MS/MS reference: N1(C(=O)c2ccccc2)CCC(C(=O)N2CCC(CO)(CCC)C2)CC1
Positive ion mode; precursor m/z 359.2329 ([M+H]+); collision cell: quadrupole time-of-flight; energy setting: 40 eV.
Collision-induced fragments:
77.0394 | 0.16
105.0339 | 1.00
126.1283 | 0.06
144.1387 | 0.21
188.1074 | 0.10
237.1967 | 0.03
